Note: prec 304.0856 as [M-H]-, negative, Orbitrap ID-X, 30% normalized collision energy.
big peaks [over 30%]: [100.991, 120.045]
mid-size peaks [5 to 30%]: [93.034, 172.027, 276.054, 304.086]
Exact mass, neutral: 305.0931. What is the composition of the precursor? C15H15ClN3O2-. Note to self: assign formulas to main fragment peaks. 276.054 C13H11ClN3O2-, 172.027 C6H7ClN3O-, 120.045 C7H6NO-, 100.991 C3H2ClN2-, 93.034 C6H5O-. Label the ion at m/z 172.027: C6H7ClN3O-. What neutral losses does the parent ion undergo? C2H4 (ethylene) to 276.054. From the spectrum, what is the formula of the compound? C15H16ClN3O2. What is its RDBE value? 9. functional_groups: amide; benzene ring; pyrazole; aryl chloride. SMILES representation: CC(C(=O)NC1CCOc2ccccc21)n1cc(Cl)cn1.
